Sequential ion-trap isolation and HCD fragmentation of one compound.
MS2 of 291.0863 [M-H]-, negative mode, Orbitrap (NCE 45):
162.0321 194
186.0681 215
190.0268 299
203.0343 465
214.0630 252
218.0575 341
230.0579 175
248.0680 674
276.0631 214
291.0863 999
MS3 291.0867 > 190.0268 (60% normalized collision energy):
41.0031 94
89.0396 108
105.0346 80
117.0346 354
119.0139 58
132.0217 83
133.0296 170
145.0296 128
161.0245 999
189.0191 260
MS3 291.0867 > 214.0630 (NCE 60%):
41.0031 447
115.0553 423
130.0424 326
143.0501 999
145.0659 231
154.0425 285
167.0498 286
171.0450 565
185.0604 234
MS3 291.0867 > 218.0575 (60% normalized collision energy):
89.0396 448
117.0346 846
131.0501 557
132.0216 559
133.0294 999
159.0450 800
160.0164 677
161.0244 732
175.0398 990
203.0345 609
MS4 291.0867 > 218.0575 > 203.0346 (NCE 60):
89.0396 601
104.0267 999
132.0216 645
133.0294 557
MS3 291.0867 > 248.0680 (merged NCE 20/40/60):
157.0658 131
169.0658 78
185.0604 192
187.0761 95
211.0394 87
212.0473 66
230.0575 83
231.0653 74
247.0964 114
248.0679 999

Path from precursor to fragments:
C15H15O6- -(C5H9O2)-> C10H6O4-
C15H15O6- -(C2H5O3)-> C13H10O3-
C15H15O6- -(C3H5O2)-> C12H10O4- -(CH3)-> C11H7O4-
C15H15O6- -(C2H3O)-> C13H12O5-
{"formula": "C15H16O6", "class": "Benzopyrans / 2-benzopyrans", "np_class": "Shikimates and Phenylpropanoids / Coumarins / Isocoumarins", "smiles": "COc1cc(O)c2c(c1)C1=CC(O)C(O)CC1(C)OC2=O", "name": "Altenuene", "main_family": "Pleosporaceae"}
